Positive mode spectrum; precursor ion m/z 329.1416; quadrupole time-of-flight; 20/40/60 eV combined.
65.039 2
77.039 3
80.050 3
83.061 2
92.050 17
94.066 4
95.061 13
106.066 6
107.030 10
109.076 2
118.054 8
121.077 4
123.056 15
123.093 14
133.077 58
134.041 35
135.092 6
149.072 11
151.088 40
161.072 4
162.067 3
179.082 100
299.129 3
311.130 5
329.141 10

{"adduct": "[M+H]+", "neutral_mass": "328.1336", "formula": "C17H17FN4O2", "fragments": "311.130 C17H16FN4O+, 179.082 C9H11N2O2+, 135.092 C8H11N2+, 134.041 C8H5FN+, 107.030 C7H4F+", "smiles": "Cn1cc(C(=O)NCc2cc(C#N)ccc2F)c(C2CCOC2)n1"}
